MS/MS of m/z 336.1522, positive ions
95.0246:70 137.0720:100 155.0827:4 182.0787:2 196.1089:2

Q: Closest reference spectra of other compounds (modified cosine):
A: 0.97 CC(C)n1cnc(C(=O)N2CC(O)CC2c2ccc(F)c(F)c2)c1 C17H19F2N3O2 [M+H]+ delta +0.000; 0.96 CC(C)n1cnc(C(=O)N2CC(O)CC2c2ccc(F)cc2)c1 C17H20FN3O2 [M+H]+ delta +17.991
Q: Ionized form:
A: [M+H]+
Q: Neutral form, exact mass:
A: 335.1445
Q: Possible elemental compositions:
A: C19H23ClFNO (-0.9 ppm), C17H19F2N3O2 (+1.2 ppm), C22H22ClN (+2.5 ppm), C15H18F5N3 (+8.5 ppm); 46 CHNOPSFCl formulas within 10 ppm
Q: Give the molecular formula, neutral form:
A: C17H19F2N3O2
Q: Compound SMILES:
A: n1cn(C(C)C)cc1C(=O)N1CC(O)CC1c1cc(F)ccc1F
Q: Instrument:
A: Bruker timsTOF Pro 2
Q: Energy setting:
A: 40 eV
Q: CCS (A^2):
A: 174.5
